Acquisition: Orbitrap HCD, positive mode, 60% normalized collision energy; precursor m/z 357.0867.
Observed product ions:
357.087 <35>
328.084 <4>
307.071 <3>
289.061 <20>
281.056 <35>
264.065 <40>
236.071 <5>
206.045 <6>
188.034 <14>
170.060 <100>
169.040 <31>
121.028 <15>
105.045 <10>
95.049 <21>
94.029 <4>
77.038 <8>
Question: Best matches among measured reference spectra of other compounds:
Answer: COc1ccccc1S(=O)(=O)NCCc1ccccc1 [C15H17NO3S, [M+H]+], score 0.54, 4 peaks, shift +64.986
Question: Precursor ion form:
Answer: [M+H]+
Question: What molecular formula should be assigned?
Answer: C21H12N2O4
Question: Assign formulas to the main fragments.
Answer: 289.061 C17H9N2O3+, 281.056 C15H9N2O4+, 169.040 C10H5N2O+
Question: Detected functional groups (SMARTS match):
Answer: benzene ring, furan, pyrimidine
Question: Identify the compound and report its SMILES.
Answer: O=c1c2ccccc2oc2nc(-c3ccco3)n(-c3ccccc3)c(=O)c12
